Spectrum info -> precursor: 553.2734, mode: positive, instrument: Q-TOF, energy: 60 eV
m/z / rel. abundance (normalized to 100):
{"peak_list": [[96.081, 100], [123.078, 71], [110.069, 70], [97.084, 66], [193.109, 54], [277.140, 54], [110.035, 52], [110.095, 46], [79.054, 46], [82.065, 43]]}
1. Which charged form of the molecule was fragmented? [2M+H]+
2. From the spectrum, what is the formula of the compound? C12H16N6O2
3. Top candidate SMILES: Cn1nncc1C(=O)NC1CCCC1Oc1cn[nH]c1
4. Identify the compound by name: 1-methyl-N-[(1S,2R)-2-(1H-pyrazol-4-yloxy)cyclopentyl]-1H-1,2,3-triazole-5-carboxamide
